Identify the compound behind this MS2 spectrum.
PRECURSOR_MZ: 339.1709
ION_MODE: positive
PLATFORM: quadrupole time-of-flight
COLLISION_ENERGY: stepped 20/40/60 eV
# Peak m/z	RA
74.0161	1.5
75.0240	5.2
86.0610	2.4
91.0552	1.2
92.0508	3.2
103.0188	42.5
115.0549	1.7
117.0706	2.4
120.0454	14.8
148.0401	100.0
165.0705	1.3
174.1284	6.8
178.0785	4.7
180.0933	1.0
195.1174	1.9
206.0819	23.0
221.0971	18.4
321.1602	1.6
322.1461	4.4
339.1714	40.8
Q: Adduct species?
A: [M+H]+
Q: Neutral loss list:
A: H3N (ammonia) to 322.1461
Q: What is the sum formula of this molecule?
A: C20H22N2O3
Q: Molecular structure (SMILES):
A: Cc1ccccc1C1CN(C(=O)c2ccc(C(N)=O)cc2)C(C)CO1
